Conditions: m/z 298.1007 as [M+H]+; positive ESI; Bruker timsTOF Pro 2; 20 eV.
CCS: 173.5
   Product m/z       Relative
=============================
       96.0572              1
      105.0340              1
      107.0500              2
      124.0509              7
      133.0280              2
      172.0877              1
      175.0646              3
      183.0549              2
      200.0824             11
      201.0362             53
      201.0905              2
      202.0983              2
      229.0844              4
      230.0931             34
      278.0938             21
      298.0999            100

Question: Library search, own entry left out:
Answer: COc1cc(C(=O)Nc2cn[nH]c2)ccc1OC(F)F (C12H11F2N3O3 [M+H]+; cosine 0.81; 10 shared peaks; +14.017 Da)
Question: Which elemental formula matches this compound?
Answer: C13H13F2N3O3
Question: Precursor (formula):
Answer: C13H14F2N3O3+
Question: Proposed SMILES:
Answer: COc1ccc(C(=O)Nc2cnn(C)c2)cc1OC(F)F
Question: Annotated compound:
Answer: 3-(difluoromethoxy)-4-methoxy-N-(1-methyl-1H-pyrazol-4-yl)benzamide
